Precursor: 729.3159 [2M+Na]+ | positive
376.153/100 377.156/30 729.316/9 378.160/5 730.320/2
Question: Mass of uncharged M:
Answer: 353.1627
Question: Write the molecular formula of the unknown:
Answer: C21H23NO4
Question: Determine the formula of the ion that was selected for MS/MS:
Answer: C42H46N2NaO8+
Question: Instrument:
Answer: Bruker timsTOF Pro 2
Question: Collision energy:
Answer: 20 eV
Question: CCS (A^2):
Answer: 255.7
